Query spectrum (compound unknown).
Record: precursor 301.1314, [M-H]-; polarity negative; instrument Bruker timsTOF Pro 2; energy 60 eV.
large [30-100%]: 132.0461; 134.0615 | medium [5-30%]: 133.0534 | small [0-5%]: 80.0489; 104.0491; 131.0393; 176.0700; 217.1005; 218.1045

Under [M-H]-, neutral M equals 301.1314 + 1.0073 = 302.1387 Da.
Mass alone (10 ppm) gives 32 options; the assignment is C15H18N4O3, error +2.6 ppm, RDBE 9.
Taking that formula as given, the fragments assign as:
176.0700 C10H10NO2-, loss of C5H7N3O
134.0615 C8H8NO-, loss of C7H9N3O2
132.0461 C8H6NO-, loss of C7H11N3O2
104.0491 C7H6N-, loss of C8H11N3O3
Name: N-[2-(3-methyl-1,2,4-oxadiazol-5-yl)propan-2-yl]-2-oxo-1H,2H,5H,6H,7H-cyclopenta[b]pyridine-3-carboxamide; Formula: C15H18N4O3; SMILES: Cc1noc(C(C)(C)NC(=O)c2cc3c([nH]c2=O)CCC3)n1
